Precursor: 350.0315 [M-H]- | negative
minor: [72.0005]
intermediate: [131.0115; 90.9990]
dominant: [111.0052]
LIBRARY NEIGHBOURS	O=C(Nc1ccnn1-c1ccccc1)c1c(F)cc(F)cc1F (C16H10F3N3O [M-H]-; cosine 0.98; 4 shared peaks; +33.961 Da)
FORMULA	C16H9ClF3N3O
PRECURSOR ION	C16H8ClF3N3O-
FRAGMENTS	131.0115 C6H2F3-; 111.0052 C6HF2-; 90.9990 C6F-
GROUPS	amide, benzene ring, pyrazole, aryl fluoride, aryl chloride
SMILES	c1(NC(=O)c2c(F)cc(F)cc2F)ccnn1-c1cccc(Cl)c1
INSTRUMENT	Bruker timsTOF Pro 2
COLLISION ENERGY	60 eV
CCS	172.8
